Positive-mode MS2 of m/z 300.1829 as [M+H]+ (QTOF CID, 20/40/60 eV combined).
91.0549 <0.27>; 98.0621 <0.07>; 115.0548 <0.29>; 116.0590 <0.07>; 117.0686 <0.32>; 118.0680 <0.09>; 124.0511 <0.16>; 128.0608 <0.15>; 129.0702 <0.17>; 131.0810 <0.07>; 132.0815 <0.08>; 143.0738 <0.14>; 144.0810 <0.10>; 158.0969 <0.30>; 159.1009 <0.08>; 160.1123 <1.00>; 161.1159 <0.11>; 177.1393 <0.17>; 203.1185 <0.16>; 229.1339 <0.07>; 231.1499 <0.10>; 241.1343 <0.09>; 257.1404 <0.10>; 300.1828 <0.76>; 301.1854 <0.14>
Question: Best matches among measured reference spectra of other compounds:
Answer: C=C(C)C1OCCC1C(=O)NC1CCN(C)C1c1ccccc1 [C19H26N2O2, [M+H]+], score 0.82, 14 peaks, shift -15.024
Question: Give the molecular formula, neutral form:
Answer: C16H21N5O
Question: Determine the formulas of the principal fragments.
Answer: 160.1123 C11H14N+; 158.0969 C11H12N+; 117.0686 C9H9+; 115.0548 C9H7+; 91.0549 C7H7+
Question: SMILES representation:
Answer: CN1CCC(NC(=O)Cc2cnnn2C)C1c1ccccc1
